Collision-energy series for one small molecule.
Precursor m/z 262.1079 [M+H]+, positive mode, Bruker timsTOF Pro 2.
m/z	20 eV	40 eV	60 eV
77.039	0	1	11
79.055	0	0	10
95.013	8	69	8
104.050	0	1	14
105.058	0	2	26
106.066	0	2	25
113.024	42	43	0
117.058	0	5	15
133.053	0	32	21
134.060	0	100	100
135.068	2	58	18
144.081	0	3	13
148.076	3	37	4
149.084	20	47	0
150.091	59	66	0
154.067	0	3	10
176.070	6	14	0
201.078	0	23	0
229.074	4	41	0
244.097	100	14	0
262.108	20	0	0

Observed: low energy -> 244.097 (C14H14NO3+) base peak; high energy -> 134.060 (C8H8NO+) base peak.
Q: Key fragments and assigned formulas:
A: 244.097 C14H14NO3+; 229.074 C13H11NO3+; 201.078 C12H11NO2+; 176.070 C10H10NO2+; 154.067 C11H8N+; 150.091 C9H12NO+; 149.084 C9H11NO+; 148.076 C9H10NO+
Q: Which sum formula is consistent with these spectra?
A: C14H15NO4
Q: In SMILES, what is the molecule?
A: COc1ccc2c(c1)CCN2C(=O)C1(C(=O)O)CC1
